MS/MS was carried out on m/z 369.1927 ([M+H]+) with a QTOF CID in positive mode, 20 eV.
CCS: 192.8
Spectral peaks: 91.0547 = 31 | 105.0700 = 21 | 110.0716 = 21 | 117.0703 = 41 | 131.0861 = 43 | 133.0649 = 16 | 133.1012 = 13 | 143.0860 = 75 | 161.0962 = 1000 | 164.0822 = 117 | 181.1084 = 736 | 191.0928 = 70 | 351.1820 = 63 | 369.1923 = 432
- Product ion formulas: 191.0928 C9H11N4O+; 181.1084 C8H13N4O+; 164.0822 C8H10N3O+; 161.0962 C11H13O+; 143.0860 C11H11+
- What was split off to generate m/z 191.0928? C11H14O2
- Composition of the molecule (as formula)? C20H24N4O3
- Anyone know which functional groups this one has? amide; lactam; benzene ring; pyrazole
- Assigned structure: Cn1cc(N2CCC(NC(=O)C3(c4ccccc4)CCOCC3)C2=O)cn1
